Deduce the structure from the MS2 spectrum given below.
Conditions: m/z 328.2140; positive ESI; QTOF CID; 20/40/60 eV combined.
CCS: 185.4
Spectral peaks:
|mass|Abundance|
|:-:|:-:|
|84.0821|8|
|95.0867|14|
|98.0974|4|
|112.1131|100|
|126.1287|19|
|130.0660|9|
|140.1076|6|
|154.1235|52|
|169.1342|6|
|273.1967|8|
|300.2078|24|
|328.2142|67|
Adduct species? [M+H]+
Mass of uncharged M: 327.2059
Suggest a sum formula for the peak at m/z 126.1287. C8H16N+
Which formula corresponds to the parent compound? C18H25N5O
What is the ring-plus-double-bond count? 9
Identified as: 1-(2-ethylpiperidin-1-yl)-2-{5-[(2-methylphenyl)methyl]-2H-1,2,3,4-tetrazol-2-yl}ethan-1-one
Please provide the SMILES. CCC1CCCCN1C(=O)Cn1nnc(Cc2ccccc2C)n1
